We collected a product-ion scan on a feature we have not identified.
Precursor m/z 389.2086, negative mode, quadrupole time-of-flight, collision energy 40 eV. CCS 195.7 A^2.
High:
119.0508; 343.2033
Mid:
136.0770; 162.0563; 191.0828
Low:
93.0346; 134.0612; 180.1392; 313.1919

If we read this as [M+HCOO]-, the neutral should be 389.2086 - 44.9982 = 344.2104 Da.
Elemental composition C20H28N2O3 (+1.2 ppm, RDBE 8), picked from 26 formulas within 10 ppm.
Product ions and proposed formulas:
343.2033 C20H27N2O3-, loss of formic acid from the adduct (CH2O2)
191.0828 C10H11N2O2-, loss of C11H18O3
162.0563 C9H8NO2-, loss of C12H21NO3
136.0770 C8H10NO-, loss of C13H19NO4
119.0508 C8H7O-, loss of C13H22N2O4
Portions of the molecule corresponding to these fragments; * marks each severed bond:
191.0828 *CN(*)C(=O)NC(C)c1cccc(O)c1
162.0563 *C(=O)NC(C)c1cccc(O)c1
136.0770 *NC(C)c1cccc(O)c1
119.0508 *C(C)c1cccc(O)c1
Identification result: N-[(1S)-1-(3-hydroxyphenyl)ethyl]-1-(oxan-4-yl)-2-azaspiro[3.3]heptane-2-carboxamide (C20H28N2O3) with SMILES C1CC(C2N(C(=O)NC(C)c3cccc(O)c3)CC23CCC3)CCO1.
